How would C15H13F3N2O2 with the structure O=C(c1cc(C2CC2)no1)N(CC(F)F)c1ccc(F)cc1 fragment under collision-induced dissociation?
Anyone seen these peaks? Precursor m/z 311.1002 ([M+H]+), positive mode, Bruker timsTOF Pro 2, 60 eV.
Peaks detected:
strong (>30%): 95.0296 [C6H4F+] 109.0327 [C6H4FN+] 124.0563 [C7H7FN+] 127.0359 137.0278
medium (5-30%): 75.0239 80.0505 83.0301 97.0450 [C6H6F+] 107.0298 122.0405 [C7H5FN+] 134.0407 135.0483 [C8H6FN+] 154.0468 [C8H6F2N+]
